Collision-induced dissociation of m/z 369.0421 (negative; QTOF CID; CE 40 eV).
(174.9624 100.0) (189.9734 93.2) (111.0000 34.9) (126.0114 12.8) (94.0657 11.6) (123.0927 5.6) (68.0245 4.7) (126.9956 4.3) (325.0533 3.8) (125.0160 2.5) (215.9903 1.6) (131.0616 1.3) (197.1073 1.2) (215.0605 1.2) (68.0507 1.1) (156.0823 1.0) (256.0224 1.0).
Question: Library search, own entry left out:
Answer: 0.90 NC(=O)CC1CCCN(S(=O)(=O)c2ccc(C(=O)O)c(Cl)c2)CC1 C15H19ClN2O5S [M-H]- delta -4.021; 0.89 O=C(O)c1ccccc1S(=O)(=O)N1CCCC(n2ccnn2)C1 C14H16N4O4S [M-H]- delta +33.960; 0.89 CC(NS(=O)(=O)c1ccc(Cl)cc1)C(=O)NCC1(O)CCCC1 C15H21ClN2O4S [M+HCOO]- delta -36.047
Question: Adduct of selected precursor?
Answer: [M-H]-
Question: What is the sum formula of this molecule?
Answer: C14H15ClN4O4S
Question: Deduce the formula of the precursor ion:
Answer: C14H14ClN4O4S-
Question: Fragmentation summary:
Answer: 325.0533 C13H14ClN4O2S-; 189.9734 C6H5ClNO2S-; 174.9624 C6H4ClO2S-; 126.9956 C6H4ClO-; 123.0927 C7H11N2-; 111.0000 C6H4Cl-; 68.0245 C2H2N3-
Question: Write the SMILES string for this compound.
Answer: O=C(O)c1ccc(Cl)cc1S(=O)(=O)N1CCCC(n2ccnn2)C1
